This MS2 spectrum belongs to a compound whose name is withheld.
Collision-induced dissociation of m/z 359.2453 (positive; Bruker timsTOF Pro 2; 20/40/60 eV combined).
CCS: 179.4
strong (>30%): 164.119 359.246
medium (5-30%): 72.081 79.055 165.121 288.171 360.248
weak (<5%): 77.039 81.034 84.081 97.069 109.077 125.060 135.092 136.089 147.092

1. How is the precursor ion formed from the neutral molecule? [M+H]+
2. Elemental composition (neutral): C20H30N4O2
3. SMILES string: O=C(C1CC2CCC1O2)N1CCCC(c2[nH]ncc2CN2CCCC2)C1
